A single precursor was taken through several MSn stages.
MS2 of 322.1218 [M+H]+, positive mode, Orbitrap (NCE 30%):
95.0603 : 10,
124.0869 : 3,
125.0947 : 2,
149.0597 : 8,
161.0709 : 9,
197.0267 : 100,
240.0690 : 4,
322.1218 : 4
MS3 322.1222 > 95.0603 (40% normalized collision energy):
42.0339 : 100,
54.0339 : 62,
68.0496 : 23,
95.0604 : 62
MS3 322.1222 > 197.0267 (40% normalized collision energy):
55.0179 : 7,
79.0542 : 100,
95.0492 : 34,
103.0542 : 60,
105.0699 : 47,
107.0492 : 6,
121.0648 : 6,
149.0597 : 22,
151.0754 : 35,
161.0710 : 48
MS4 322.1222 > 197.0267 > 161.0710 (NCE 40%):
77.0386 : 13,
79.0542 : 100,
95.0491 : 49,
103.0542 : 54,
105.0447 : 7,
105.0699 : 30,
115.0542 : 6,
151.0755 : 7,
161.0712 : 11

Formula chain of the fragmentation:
C15H20N3O3S+ -(C10H13NO3S)-> C5H7N2+
C15H20N3O3S+ -(C6H11N3)-> C9H9O3S+
Which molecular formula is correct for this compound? C15H19N3O3S. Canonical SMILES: CC1Cc2cc(S(=O)(=O)N(C)Cc3cnn(C)c3)ccc2O1.
